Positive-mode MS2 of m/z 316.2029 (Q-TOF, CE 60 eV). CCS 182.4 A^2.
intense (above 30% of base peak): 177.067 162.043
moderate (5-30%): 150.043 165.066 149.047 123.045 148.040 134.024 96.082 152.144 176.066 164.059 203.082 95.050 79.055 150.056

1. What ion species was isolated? [M+H]+
2. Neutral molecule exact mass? 315.1947
3. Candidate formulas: C9H27FN7O2P (+2.7 ppm), C18H25N3O2 (+3.0 ppm), C13H23F2N7 (-8.5 ppm), C15H26F5N (-9.3 ppm); 19 CHNOPSFCl formulas within 10 ppm
4. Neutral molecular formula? C18H25N3O2
5. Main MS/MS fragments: 177.067 C9H9N2O2+; 165.066 C8H9N2O2+; 162.043 C8H6N2O2+; 150.043 C7H6N2O2+; 149.047 C8H7NO2+; 148.040 C8H6NO2+; 134.024 C7H4NO2+; 96.082 C6H10N+
6. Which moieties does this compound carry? methoxy, secondary amine, benzene ring, piperidine
7. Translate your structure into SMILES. COc1ccc2oc(N3CCC(C4CCCNC4)CC3)nc2c1
